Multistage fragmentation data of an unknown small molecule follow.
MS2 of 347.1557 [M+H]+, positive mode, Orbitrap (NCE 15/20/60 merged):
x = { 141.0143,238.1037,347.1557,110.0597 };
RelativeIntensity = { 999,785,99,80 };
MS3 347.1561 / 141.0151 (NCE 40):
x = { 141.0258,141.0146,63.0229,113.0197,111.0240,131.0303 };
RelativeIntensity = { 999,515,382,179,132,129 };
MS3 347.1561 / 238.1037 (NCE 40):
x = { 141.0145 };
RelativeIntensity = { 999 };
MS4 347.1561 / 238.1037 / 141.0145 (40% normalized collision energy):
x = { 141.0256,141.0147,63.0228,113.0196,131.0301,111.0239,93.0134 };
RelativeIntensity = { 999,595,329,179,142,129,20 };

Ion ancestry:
C19H21F2N2O2+, minus C12H18N2O gives C7H3F2O+
C19H21F2N2O2+, minus C6H7NO gives C13H14F2NO+, minus C6H11N gives C7H3F2O+
Formula	C19H20F2N2O2
Smiles	Cc1cccnc1OCC1CCN(C(=O)c2c(F)cccc2F)CC1
